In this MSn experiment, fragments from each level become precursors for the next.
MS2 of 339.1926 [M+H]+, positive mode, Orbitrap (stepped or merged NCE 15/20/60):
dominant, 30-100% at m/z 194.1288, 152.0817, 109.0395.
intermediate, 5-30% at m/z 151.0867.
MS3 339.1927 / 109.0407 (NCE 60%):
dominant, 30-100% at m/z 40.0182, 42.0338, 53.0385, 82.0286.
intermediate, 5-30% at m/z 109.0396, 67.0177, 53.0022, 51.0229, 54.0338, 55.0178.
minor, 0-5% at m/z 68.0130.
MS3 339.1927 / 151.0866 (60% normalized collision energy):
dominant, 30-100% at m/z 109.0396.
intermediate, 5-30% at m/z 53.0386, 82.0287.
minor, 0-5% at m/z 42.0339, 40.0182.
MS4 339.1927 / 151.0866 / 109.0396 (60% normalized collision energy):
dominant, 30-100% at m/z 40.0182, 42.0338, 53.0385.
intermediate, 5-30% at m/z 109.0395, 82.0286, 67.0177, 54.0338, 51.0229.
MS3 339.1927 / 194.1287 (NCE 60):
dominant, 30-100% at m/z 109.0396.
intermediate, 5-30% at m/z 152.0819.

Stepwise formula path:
C18H23N6O+, minus C10H12N4 gives C8H11N2O+, minus C3H6 gives C5H5N2O+
C18H23N6O+, minus C8H7N3 gives C10H16N3O+
From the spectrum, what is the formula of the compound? C18H22N6O. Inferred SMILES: Cc1c(C(=O)NCCn2cc(-c3ccccc3)nn2)cnn1C(C)C.
